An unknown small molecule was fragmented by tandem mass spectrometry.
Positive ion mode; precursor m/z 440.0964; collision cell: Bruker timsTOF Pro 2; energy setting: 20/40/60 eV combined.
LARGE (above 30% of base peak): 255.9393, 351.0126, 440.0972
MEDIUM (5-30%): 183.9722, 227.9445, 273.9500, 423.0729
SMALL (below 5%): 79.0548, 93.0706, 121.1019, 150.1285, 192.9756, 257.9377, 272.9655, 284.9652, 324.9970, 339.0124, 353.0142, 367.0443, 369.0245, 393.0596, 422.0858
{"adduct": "[M+H]+", "formula": "C20H23Cl2N3O2S", "smiles": "NC1CCOC(C2CCCN(C(=O)c3csc(-c4ccc(Cl)cc4Cl)n3)C2)C1"}
